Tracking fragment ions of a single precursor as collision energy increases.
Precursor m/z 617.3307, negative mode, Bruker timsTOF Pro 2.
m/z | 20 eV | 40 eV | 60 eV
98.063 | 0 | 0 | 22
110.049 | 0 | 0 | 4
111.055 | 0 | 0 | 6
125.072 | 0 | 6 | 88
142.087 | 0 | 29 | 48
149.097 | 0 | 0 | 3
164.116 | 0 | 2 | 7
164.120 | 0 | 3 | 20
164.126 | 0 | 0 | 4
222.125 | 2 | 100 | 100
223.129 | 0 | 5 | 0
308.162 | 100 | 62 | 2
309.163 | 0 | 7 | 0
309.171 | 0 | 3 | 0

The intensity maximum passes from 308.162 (C15H22N3O4-) at low energy to 222.125 (C11H16N3O2-) at high energy.
Q: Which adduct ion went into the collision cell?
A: [2M-H]-
Q: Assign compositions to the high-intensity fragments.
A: 308.162 C15H22N3O4-; 222.125 C11H16N3O2-; 164.120 C9H14N3-; 142.087 C7H12NO2-; 125.072 C6H9N2O-
Q: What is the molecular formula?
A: C15H23N3O4
Q: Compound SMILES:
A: Cc1nn(C)c(C)c1OCC(=O)N(CC(C)C(=O)O)C1CC1
